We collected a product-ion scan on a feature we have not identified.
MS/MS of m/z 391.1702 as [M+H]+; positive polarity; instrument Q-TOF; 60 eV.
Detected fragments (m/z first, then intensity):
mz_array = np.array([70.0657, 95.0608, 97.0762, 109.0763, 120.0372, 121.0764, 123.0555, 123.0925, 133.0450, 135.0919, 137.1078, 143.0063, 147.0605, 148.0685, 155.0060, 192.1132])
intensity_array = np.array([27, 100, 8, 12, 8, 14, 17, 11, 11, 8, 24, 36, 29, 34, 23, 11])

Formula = C20H24ClFN4O
Smiles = Cn1nccc1C1CCCN(C(=O)NCC2(c3ccc(F)cc3Cl)CC2)C1
